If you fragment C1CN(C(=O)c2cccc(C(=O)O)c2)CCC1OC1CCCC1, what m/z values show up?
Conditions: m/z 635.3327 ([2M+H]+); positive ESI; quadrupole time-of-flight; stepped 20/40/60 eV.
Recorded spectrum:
149.0238 = 39; 232.0979 = 52; 250.1084 = 17; 318.1708 = 100
CCS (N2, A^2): 267.3
